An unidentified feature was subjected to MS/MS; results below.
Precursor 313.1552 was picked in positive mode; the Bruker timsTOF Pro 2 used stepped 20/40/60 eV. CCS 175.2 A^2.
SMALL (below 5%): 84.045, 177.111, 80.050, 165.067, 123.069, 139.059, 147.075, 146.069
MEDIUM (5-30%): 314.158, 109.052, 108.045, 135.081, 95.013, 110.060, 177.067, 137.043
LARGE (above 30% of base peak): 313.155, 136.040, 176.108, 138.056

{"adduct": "[M+H]+", "neutral_mass": "312.1474", "precursor_ion": "C18H21N2O3+", "formula": "C18H20N2O3", "smiles": "COc1ccc2c(c1)CCCN(C(=O)c1ccc(=O)n(C)c1)C2"}
